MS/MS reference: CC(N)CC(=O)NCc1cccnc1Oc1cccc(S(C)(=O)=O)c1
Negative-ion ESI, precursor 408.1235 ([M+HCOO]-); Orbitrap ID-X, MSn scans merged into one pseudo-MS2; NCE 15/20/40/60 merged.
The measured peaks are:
STRONG (over 30%): [44.998; 92.027 [C6H4O-]; 170.028; 171.012 [C7H7O3S-]; 255.081]
MEDIUM (5 to 30%): [63.962 [O2S-]; 78.986 [CH3O2S-]; 91.043 [C6H5N-]; 155.005; 155.989 [C6H4O3S-]; 176.096 [C10H12N2O-]; 362.117 [C17H20N3O4S-]]
